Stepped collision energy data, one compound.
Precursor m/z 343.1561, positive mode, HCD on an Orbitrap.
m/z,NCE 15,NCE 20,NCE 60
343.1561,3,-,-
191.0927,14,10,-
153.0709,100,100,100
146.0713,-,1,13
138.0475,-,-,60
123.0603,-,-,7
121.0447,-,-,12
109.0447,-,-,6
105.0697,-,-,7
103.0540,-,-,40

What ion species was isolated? [M+H]+. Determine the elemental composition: C18H19FN4O2. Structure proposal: CC(NC(=O)Cn1nc(C)c2cccnc21)c1ccc(OC)c(F)c1.
